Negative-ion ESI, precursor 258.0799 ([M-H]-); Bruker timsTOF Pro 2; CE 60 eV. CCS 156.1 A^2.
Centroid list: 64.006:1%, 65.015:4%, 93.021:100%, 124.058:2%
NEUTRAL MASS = 259.0869
PRECURSOR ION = C12H9FN5O-
FRAGMENTS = 93.021 C3HN4-; 65.015 C3HN2-
FORMULA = C12H10FN5O
RDBE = 10
GROUPS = amide; nitrile; benzene ring; aryl fluoride
SMILES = c1nnc(C#N)n1CC(=O)Nc1ccc(C)c(F)c1
NAME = 2-(3-cyano-4H-1,2,4-triazol-4-yl)-N-(3-fluoro-4-methylphenyl)acetamide
